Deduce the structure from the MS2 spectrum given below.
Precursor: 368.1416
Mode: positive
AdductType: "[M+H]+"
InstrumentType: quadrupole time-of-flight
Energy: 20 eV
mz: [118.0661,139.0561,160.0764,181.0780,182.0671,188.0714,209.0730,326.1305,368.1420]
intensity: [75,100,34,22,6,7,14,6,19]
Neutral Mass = 367.1332
Precursor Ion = C20H19FN3O3+
Fragments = 209.0730 C10H10FN2O2+; 181.0780 C9H10FN2O+; 139.0561 C8H8FO+
Formula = C20H18FN3O3
Rdbe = 13
Groups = amide; methoxy; benzene ring; aryl fluoride
Name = 1-[(2S)-2-{3-[(2-fluoro-4-methoxyphenyl)methyl]-1,2,4-oxadiazol-5-yl}-2,3-dihydro-1H-indol-1-yl]ethan-1-one
Smiles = COc1ccc(Cc2noc(C3Cc4ccccc4N3C(C)=O)n2)c(F)c1
